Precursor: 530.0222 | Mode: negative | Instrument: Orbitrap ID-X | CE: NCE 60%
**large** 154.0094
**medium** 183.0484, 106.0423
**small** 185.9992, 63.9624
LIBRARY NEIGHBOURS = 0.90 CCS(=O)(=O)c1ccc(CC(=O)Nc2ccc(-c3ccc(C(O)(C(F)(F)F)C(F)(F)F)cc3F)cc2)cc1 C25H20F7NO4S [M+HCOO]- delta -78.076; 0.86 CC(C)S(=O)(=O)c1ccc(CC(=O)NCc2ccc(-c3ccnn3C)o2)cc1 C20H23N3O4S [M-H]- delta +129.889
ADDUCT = [M-H]-
FORMULA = C23H18Cl2F3NO4S
PRECURSOR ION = C23H17Cl2F3NO4S-
FRAGMENTS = 183.0484 C9H11O2S-
SMILES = N(C(=O)Cc1ccc(S(=O)(=O)CC)cc1)c1cc(Cl)c(-c2ccccc2OC(F)(F)F)c(Cl)c1
